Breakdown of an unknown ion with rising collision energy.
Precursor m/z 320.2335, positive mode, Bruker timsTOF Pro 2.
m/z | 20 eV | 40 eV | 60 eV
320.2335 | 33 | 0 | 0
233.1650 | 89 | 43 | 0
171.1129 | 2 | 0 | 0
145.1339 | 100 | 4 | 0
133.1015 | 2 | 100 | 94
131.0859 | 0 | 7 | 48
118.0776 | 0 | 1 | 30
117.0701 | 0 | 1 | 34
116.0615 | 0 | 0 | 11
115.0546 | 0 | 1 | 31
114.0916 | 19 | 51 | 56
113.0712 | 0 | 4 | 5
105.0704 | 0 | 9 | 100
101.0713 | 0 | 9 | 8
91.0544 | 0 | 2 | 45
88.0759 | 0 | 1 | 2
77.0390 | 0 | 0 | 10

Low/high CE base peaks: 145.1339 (C7H17N2O+) / 105.0704 (C8H9+).
Adduct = [M+H]+
Fragments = 233.1650 C14H21N2O+, 145.1339 C7H17N2O+, 133.1015 C10H13+, 131.0859 C10H11+, 118.0776 C9H10+, 117.0701 C9H9+, 115.0546 C9H7+, 114.0916 C6H12NO+
Formula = C18H29N3O2
Smiles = Cc1cc(C)cc(CCNC(=O)N(C)CCN2CCOCC2)c1
